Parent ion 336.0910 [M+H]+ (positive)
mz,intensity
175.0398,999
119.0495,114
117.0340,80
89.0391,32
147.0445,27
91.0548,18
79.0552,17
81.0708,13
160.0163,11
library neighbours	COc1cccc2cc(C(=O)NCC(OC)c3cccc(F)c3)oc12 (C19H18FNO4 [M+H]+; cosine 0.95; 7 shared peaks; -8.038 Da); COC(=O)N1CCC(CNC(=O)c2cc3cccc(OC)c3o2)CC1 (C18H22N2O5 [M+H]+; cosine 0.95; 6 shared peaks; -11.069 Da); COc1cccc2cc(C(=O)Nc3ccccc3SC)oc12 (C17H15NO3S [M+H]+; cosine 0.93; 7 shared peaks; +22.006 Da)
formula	C16H17NO5S
fragments	175.0398 C10H7O3+; 119.0495 C8H7O+; 117.0340 C8H5O+
groups	amide, sulfone, methoxy, benzene ring, furan
smiles	COc1cccc2cc(C(=O)N3CC(C4CS(=O)(=O)C4)C3)oc12
instrument	Bruker timsTOF Pro 2
collision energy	40 eV
